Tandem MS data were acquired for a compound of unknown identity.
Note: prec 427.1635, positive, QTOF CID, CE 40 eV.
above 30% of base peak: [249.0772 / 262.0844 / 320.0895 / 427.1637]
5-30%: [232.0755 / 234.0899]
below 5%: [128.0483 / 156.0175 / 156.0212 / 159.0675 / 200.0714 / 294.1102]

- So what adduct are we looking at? [M+Na]+
- Neutral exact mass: 404.1736
- Best-matching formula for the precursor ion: C24H24N2NaO4+
- Which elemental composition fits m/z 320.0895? C17H15NNaO4+
- Suggest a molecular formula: C24H24N2O4
- Anyone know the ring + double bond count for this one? 14
- What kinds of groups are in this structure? amide; methoxy; benzene ring
- Propose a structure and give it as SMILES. COc1ccc(C)cc1NC(=O)COc1ccccc1C(=O)NCc1ccccc1
